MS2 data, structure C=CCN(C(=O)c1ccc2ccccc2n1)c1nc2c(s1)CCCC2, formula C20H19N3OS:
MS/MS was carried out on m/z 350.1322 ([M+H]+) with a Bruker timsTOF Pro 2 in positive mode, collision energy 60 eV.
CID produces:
x: [77.0391,101.0390,128.0501,181.0430]
i: [3,9,100,6]
assignment: ["C6H5+",null,"C9H6N+","C8H9N2OS+"]
CCS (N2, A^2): 183.2
